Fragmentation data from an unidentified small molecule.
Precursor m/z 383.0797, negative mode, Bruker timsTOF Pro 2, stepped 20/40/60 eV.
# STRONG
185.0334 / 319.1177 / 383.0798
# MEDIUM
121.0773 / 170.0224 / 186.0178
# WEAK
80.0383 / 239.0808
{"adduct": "[M-H]-", "neutral_mass": "384.0868", "precursor_ion": "C16H14F3N4O2S-", "fragments": "170.0224 C8H3F3N-, 121.0773 C7H9N2-", "formula": "C16H15F3N4O2S", "rdbe": "10", "groups": "nitrile; sulfonamide; benzene ring; imidazole; trifluoromethyl", "name": "4-cyano-N-({5H,6H,7H,8H-imidazo[1,2-a]pyridin-7-yl}methyl)-3-(trifluoromethyl)benzene-1-sulfonamide", "smiles": "c1cn2c(n1)CC(CNS(=O)(=O)c1ccc(C#N)c(C(F)(F)F)c1)CC2"}
